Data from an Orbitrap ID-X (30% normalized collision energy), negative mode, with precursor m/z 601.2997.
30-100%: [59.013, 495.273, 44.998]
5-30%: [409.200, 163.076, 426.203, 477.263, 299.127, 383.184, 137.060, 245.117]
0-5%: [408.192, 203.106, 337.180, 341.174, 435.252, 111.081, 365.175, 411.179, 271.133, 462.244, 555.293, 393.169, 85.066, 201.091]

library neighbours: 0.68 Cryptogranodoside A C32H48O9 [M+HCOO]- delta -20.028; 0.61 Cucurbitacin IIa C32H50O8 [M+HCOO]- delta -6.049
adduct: [M+HCOO]-
candidate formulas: C28H43ClF6N2 (-0.7 ppm), C31H39F3N4O2 (-1.8 ppm), C27H49N4O2PS2 (-3.5 ppm), C22H49N6O4PS2 (+3.7 ppm), C32H44O8 (-3.8 ppm); 133 CHNOPSFCl formulas within 5 ppm
formula: C32H44O8
fragments: 495.273 C30H39O6-, 59.013 C2H3O2-, 44.998 CHO2-
